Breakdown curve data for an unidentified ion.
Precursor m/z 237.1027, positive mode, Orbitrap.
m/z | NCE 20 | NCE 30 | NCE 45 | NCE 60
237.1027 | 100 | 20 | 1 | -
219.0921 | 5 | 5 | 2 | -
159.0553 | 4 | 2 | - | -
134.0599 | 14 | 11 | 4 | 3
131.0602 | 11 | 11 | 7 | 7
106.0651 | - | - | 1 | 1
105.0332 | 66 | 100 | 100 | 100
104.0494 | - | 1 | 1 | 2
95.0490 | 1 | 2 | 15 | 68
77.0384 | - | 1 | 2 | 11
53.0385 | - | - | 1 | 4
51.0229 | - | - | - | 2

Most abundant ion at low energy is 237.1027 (C15H13N2O+); at high energy it is 105.0332 (C7H5O+).
{"adduct": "[M+H]+", "fragments": "131.0602 C8H7N2+, 105.0332 C7H5O+, 77.0384 C6H5+", "formula": "C15H12N2O", "class": "Organoheterocyclic compounds > Indoles and derivatives > Indoles", "name": "N-(1H-indol-5-yl)benzamide", "smiles": "O=C(Nc1ccc2[nH]ccc2c1)c1ccccc1"}
